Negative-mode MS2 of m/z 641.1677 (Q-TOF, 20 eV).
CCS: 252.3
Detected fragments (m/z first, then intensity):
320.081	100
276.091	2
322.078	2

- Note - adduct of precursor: [2M-H]-
- Anyone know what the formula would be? C15H16ClN3O3
- Give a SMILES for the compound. Cc1cc(C)n(CCC(=O)Nc2cc(Cl)cc(C(=O)O)c2)n1
